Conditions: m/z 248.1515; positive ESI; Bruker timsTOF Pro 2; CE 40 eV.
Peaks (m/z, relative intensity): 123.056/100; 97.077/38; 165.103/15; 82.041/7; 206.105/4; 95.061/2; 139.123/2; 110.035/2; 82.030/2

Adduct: [M+H]+
Formula: C12H17N5O
Smiles: CCCn1nc(C)c(C(=O)Nc2cn[nH]c2)c1C
